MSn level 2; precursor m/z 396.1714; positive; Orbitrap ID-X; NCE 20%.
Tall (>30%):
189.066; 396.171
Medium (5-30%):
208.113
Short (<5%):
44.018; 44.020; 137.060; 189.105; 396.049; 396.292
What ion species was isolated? [M+H]+
Monoisotopic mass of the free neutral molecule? 395.1645
What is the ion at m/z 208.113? C12H15FNO+
Which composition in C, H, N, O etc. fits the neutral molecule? C22H22FN3O3
Proposed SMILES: O=C(c1ccc(F)cc1)C1CCN(CCn2c(=O)[nH]c3ccccc3c2=O)CC1
Name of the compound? Ketanserin
